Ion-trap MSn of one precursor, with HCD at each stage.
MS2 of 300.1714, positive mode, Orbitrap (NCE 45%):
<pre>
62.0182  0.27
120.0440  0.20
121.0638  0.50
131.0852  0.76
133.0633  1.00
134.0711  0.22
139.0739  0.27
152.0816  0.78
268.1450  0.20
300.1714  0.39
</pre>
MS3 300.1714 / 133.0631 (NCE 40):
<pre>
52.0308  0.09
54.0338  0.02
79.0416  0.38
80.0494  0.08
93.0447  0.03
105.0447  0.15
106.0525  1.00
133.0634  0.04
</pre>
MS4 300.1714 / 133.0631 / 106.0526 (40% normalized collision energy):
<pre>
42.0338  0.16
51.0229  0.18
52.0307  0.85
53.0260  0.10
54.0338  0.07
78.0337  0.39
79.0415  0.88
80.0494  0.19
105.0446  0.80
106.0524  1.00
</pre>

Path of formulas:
C17H22N3O2+, minus C10H15O2 gives C7H7N3+, minus CHN gives C6H6N2+
What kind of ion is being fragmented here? [M+H]+. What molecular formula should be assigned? C17H21N3O2. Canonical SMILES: c1(N2CCC(c3ccccc3OC)C2)cc(COC)ncn1.
